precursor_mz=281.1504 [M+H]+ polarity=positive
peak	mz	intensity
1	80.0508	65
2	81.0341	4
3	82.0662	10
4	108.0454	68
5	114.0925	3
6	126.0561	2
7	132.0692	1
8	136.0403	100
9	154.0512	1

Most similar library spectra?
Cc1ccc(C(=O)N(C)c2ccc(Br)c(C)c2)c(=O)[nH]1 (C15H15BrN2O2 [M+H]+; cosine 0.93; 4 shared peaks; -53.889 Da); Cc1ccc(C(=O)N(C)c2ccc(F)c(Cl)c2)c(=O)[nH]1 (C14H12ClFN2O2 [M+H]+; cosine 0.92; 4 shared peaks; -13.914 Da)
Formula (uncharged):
C14H20N2O4
Fragmentation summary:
136.0403 C7H6NO2+, 108.0454 C6H6NO+, 82.0662 C5H8N+, 81.0341 C5H5O+, 80.0508 C5H6N+
How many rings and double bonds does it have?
6
functional_groups:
amide, methoxy, pyridine, pyrrolidine
Proposed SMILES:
COCC1CC(OC)CN1C(=O)c1ccc(C)[nH]c1=O
Instrument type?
Bruker timsTOF Pro 2
Collision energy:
60 eV
CCS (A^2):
163.0
